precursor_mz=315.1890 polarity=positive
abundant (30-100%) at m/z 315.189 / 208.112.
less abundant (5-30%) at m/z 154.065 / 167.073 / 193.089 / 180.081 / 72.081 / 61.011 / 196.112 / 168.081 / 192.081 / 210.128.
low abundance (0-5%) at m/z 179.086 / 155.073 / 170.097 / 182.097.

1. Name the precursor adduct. [M+H]+
2. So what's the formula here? C19H26N2S
3. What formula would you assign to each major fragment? 208.112 C15H14N+; 196.112 C14H14N+; 193.089 C14H11N+; 180.081 C13H10N+; 167.073 C12H9N+; 154.065 C11H8N+; 72.081 C4H10N+; 61.011 C2H5S+
4. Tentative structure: CCCN1CC(CSC)CC2c3cccc4[nH]cc(c34)CC21
5. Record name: pergolide
6. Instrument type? Orbitrap ID-X
7. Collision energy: stepped or merged NCE 20/45/60
